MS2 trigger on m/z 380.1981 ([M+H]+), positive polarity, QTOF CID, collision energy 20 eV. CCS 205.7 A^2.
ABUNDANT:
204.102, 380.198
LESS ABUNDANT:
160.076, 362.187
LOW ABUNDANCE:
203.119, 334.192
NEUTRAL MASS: 379.1896
PRECURSOR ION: C22H26N3O3+
FRAGMENTS: 362.187 C22H24N3O2+, 204.102 C12H14NO2+, 203.119 C12H15N2O+, 160.076 C10H10NO+
NEUTRAL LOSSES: H2O (water) to 362.187
FORMULA: C22H25N3O3
RDBE: 12
GROUPS: amide; lactam; benzene ring
SMILES: C1CC(NC(=O)c2ccc(C(=O)N(CC)CC)cc2)C(=O)N1c1ccccc1
